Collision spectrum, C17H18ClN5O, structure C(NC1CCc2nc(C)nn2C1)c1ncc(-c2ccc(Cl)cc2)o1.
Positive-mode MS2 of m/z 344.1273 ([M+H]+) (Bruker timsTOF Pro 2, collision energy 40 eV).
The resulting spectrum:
HIGH (above 30% of base peak)	137.016
MID (5-30%)	136.088 / 165.114 / 180.022 / 192.022
LOW (below 5%)	102.046
